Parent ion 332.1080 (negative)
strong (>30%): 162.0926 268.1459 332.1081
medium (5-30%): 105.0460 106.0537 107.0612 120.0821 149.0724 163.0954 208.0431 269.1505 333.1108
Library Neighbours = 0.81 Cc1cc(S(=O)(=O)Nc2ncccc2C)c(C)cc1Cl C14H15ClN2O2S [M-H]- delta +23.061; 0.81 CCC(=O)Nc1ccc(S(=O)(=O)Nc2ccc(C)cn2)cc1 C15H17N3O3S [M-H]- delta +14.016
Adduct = [M-H]-
Candidate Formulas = C16H19N3O3S (+1.7 ppm), C12H18F2N5O2P (-4.0 ppm), C17H12FN7 (+4.4 ppm), C16H22ClF2NS (+7.0 ppm), C9H24N3O6PS (+8.8 ppm); 67 CHNOPSFCl formulas within 10 ppm
Formula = C16H19N3O3S
Groups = amide; sulfonamide; benzene ring; pyridine
Smiles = CC(=O)Nc1cc(C)c(S(=O)(=O)Nc2ccc(C)cn2)c(C)c1
Instrument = Bruker timsTOF Pro 2
Collision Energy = 20/40/60 eV combined
Ccs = 178.2
